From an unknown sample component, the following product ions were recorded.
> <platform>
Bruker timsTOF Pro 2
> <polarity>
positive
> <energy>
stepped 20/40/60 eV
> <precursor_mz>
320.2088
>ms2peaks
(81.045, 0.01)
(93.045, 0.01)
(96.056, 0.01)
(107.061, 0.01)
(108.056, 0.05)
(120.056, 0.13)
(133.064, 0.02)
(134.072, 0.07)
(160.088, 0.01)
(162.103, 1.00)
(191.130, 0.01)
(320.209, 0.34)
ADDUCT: [M+H]+
FORMULA: C16H25N5O2
SMILES: O=C(CNCC1CCCN1c1cccnn1)NC1CCOCC1
